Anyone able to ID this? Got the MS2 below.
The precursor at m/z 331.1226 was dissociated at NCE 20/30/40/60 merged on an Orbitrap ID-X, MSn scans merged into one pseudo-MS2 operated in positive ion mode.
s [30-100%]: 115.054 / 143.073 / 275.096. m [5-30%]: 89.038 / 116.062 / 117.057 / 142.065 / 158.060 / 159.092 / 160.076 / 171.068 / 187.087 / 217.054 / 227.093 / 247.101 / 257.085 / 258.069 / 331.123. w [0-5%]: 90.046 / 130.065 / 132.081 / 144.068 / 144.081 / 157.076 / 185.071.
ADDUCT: [M+H]+
FORMULA: C16H18N4O2S
SMILES: C(C)C1Oc2nc(SC)nnc2-c2ccccc2N1C(=O)CC
